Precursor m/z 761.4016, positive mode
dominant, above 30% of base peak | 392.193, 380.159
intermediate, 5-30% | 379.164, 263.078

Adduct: [2M+Na]+
Neutral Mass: 369.2052
Formula: C21H27N3O3
Instrument: Bruker timsTOF Pro 2
Collision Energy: 60 eV
Ccs: 264.5
